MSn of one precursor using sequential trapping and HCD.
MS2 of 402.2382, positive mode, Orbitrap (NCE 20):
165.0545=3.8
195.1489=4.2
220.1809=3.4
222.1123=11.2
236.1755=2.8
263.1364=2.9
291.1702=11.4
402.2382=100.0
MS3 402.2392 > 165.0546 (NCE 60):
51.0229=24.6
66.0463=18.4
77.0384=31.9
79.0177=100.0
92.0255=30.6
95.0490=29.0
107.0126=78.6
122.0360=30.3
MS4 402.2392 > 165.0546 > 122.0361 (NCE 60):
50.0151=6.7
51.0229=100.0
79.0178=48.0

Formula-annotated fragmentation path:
C22H32N3O4+ -(C13H23N3O)-> C9H9O3+ -(C2H3O)-> C7H6O2+
Adduct: [M+H]+
Formula: C22H31N3O4
Smiles: COc1cc(OC)cc(C(=O)N2CCCN(C3CCN(CC4CC4)C3=O)CC2)c1
Name: 1-(CYCLOPROPYLMETHYL)-3-[4-(3,5-DIMETHOXYBENZOYL)-1,4-DIAZEPAN-1-YL]PYRROLIDIN-2-ONE
